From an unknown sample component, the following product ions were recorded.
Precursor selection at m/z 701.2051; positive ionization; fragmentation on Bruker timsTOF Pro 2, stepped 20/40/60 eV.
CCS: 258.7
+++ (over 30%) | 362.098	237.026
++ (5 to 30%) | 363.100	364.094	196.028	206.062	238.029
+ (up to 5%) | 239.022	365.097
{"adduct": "[2M+Na]+", "formula": "C15H21N3O2S2", "groups": "thiazole", "smiles": "CC(C)c1noc(CS(=O)Cc2csc(C3CCCC3)n2)n1"}
